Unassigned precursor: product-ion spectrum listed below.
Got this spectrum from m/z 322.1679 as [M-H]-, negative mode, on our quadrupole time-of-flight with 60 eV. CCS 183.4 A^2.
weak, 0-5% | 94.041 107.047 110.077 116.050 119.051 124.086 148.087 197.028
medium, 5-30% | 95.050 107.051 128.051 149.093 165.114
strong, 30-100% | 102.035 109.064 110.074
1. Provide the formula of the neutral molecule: C18H21N5O
2. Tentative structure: CCc1nnc2n1CC(NC(=O)CCc1ccc(C#N)cc1)CC2
